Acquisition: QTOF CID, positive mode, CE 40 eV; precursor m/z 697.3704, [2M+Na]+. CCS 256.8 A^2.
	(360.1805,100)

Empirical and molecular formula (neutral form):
C19H23N5O
What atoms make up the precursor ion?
C38H46N10NaO2+
Top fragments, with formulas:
360.1805 C19H23N5NaO+
